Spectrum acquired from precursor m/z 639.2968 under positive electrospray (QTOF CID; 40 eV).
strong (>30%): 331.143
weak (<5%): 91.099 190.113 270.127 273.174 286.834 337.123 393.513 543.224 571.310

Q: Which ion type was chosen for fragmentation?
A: [2M+Na]+
Q: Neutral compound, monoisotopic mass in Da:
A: 308.1536
Q: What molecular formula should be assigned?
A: C16H21FN2O3
Q: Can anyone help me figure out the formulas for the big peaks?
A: 331.143 C16H21FN2NaO3+
